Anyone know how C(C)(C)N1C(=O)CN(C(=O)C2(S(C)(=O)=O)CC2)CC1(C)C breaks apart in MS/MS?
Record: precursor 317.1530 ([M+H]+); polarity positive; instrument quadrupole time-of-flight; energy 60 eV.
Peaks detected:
# >30%
78.9856	147.0114
# 5-30%
62.9908	68.0268	69.0343	82.0663	84.0811	85.0293
# <5%
91.0223	91.0550	110.0598	123.1044
